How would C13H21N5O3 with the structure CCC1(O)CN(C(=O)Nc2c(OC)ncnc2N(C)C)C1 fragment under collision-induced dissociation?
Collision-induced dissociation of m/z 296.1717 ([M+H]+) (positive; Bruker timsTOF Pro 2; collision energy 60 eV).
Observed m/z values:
LARGE (> 30 %): m/z 151.063	151.039
MEDIUM (5–30 %): m/z 180.065	179.057	165.078	152.047	138.030	137.046	136.052	125.060	124.075	124.028	121.027	98.073	95.049	94.041
